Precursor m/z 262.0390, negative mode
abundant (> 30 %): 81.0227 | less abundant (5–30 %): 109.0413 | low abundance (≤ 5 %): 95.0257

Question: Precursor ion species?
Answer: [M-H]-
Question: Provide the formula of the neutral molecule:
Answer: C12H10ClN3O2
Question: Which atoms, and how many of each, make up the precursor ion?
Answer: C12H9ClN3O2-
Question: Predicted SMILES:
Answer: O=C(Cn1ncccc1=O)Nc1cccc(Cl)c1
Question: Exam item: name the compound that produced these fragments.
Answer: N-(3-chlorophenyl)-2-(6-oxo-1,6-dihydropyridazin-1-yl)acetamide
Question: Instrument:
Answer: Bruker timsTOF Pro 2
Question: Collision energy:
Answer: 40 eV
Question: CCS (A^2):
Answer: 159.0
